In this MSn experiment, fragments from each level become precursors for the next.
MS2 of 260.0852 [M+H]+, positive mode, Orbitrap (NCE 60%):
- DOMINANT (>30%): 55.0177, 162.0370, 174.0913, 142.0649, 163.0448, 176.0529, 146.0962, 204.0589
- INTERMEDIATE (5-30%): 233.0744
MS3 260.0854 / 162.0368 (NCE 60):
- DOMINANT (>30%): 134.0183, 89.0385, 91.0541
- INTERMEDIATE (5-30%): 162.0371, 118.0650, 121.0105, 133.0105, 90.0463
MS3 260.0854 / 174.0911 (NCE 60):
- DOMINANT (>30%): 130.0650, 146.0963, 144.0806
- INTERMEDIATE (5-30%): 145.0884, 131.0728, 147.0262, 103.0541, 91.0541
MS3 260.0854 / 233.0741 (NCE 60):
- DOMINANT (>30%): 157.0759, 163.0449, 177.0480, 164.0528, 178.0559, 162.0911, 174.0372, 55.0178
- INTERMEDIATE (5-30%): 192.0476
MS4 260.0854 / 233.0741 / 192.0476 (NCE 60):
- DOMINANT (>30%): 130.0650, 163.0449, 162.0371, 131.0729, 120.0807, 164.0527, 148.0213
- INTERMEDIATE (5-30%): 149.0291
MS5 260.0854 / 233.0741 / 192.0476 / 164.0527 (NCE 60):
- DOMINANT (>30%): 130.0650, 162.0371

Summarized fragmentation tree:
C13H14N3OS+, minus CHN gives C12H13N2OS+, minus C2H3N gives C10H10NOS+, minus CO gives C9H10NS+
{"formula": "C13H13N3OS", "smiles": "CN1C(=O)CCc2cc(-c3csc(N)n3)ccc21"}
